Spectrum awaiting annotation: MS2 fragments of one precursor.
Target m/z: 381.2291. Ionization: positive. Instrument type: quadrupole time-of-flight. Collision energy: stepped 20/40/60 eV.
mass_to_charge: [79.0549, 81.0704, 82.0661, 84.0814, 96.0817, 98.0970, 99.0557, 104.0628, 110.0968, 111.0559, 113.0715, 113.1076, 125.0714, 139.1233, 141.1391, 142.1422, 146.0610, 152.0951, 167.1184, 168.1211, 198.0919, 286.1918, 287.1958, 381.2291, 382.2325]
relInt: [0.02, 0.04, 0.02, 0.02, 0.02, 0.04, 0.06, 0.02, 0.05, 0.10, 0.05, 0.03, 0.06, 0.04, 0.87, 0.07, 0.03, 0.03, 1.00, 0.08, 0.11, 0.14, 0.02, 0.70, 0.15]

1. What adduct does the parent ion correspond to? [M+H]+
2. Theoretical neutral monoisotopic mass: 380.2212
3. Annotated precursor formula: C22H29N4O2+
4. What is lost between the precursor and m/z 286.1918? C5H5NO
5. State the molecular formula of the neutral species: C22H28N4O2
6. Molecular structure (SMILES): CN1C2CCC1CN(C(=O)NCc1ccc(Cn3ccccc3=O)cc1)CC2
